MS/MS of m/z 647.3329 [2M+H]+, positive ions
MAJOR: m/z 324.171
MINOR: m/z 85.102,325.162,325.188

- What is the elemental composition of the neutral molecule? C19H21N3O2
- Exam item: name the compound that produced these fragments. rac-(3aR,6aR)-2-[2-(quinolin-5-yl)acetyl]-octahydrocyclopenta[c]pyrrole-3a-carboxamide
- Output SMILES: C1N(C(=O)Cc2cccc3ncccc23)CC2CCCC12C(N)=O
- Instrument: Bruker timsTOF Pro 2
- Which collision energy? 40 eV
- CCS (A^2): 253.0
